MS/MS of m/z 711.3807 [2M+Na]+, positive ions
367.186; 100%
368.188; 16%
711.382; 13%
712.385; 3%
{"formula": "C17H24N6O2", "instrument": "Bruker timsTOF Pro 2", "collision_energy": "20/40/60 eV combined", "ccs": "281.1"}
